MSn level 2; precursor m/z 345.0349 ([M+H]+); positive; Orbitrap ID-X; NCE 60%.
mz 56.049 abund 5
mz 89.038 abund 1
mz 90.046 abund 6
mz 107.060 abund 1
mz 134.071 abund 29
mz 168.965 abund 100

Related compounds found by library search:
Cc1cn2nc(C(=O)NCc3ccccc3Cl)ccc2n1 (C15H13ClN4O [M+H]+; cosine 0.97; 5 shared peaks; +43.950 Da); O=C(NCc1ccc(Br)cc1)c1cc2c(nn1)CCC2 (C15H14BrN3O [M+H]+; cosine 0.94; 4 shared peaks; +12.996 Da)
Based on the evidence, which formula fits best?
C15H13BrN4O
Annotated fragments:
168.965 C7H6Br+, 134.071 C7H8N3+, 90.046 C7H6+
Annotation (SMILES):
c12ccc(C(=O)NCc3ccc(Br)cc3)nn1cc(C)n2
